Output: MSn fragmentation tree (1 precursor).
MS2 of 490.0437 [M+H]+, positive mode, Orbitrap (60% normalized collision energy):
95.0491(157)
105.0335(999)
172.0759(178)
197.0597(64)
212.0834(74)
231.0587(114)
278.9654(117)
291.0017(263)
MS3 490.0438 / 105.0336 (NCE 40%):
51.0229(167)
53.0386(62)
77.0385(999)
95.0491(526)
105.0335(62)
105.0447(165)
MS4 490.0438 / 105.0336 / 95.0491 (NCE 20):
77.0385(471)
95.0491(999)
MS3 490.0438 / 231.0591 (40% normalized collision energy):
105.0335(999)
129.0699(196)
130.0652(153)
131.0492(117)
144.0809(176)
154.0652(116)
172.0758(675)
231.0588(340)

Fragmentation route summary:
C21H21BrN3O4S+, minus C9H10BrNO3 gives C12H11N2OS+
Empirical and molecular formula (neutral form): C21H20BrN3O4S. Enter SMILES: COc1cc(C2NC(=S)NC(c3ccccc3)=C2C(C)=O)cc(Br)c1OCC(N)=O.
